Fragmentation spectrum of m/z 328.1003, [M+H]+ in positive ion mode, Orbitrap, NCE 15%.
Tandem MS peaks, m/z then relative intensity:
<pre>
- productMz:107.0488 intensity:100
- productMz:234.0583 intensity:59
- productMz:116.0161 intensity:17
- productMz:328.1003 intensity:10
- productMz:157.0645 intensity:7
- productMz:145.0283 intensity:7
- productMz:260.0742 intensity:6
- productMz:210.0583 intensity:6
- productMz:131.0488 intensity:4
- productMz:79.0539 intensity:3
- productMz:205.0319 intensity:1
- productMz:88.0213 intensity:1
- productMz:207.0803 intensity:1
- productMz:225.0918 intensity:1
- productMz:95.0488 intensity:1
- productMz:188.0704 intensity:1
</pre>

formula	C18H17NO3S
smiles	O=C(c1cc2ccccc2o1)N1CCSC(c2ccco2)CC1
